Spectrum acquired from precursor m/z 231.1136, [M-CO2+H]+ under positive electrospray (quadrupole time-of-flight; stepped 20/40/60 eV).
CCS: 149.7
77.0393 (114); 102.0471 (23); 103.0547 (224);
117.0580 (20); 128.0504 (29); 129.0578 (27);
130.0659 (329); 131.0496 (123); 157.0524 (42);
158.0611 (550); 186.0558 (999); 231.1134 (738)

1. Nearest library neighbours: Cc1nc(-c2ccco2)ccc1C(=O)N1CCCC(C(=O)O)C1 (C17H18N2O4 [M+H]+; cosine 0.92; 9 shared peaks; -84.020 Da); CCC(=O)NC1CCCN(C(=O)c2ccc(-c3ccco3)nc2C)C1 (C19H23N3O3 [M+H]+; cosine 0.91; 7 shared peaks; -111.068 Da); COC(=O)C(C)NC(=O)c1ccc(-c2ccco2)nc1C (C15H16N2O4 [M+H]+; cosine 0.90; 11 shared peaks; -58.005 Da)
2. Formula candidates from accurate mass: C17H13F3 (-2.9 ppm), C14H14N2O4 (+2.9 ppm), C13H19ClO4 (-3.8 ppm), C12H19FN2S2 (-4.4 ppm), C15H15FN2S (+7.9 ppm); 33 CHNOPSFCl formulas within 10 ppm
3. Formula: C14H14N2O4
4. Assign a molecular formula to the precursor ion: C13H15N2O2+
5. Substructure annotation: ester; amide; methoxy; pyridine; furan
6. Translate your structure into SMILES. COC(=O)CNC(=O)c1ccc(-c2ccco2)nc1C
7. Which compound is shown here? methyl 2-{[6-(furan-2-yl)-2-methylpyridin-3-yl]formamido}acetate
